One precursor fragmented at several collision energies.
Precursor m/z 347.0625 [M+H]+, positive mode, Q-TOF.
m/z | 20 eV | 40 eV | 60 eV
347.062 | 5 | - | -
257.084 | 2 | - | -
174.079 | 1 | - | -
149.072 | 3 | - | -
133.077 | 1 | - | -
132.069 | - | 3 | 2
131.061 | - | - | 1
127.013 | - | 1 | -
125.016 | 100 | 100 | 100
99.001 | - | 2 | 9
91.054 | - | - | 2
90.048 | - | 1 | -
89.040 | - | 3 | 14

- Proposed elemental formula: C17H15ClN2O2S
- Propose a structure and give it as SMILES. Cc1cccc(-c2noc(CS(=O)Cc3ccccc3Cl)n2)c1
